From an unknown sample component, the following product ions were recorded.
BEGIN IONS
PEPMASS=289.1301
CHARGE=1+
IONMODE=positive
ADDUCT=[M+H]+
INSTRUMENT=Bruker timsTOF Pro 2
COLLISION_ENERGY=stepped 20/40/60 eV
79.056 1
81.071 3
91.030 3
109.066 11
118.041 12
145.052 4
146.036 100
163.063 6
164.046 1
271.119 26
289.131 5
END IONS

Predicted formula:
C14H16N4O3
Notes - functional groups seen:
carboxylic acid; amide; pyrazole; pyrimidine
Output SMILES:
O=C(NC1CCCCC1C(=O)O)c1cnn2cccnc12
